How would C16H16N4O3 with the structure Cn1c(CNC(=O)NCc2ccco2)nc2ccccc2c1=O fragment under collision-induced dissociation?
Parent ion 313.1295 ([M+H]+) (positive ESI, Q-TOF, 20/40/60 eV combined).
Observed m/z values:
77.0385 5 "C6H5+" / 81.0333 15 "C5H5O+" / 90.0338 2 / 92.0495 3 / 104.0496 3 / 105.0336 3 / 116.0496 5 / 120.0447 7 / 130.0298 6 "C8H4NO+" / 132.0448 31 / 143.0607 9 "C9H7N2+" / 144.0448 17 "C9H6NO+" / 146.0240 22 / 161.0715 24 "C9H9N2O+" / 173.0713 18 "C10H9N2O+" / 190.0981 41 "C10H12N3O+" / 216.0772 100 "C11H10N3O2+" / 313.1295 3 "C16H17N4O3+"
